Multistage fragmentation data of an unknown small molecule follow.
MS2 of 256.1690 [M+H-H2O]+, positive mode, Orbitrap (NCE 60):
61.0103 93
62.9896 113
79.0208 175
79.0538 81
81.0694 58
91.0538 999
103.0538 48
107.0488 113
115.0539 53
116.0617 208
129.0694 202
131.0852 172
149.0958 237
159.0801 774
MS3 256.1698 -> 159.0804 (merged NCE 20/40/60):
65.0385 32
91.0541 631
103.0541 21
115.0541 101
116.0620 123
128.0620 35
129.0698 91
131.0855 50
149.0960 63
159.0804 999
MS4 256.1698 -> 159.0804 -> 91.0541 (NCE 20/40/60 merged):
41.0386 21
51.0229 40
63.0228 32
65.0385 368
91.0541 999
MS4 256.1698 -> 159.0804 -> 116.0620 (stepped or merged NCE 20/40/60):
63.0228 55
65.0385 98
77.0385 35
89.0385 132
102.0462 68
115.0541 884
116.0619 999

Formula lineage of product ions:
C17H22NO+ -(C6H11N)-> C11H11O+ -(C4H4O)-> C7H7+
C17H22NO+ -(C6H11N)-> C11H11O+ -(C2H3O)-> C9H8+
1. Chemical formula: C17H23NO2
2. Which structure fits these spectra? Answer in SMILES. CC1(O)CCCN(C(=O)c2ccc3c(c2)CCCC3)C1
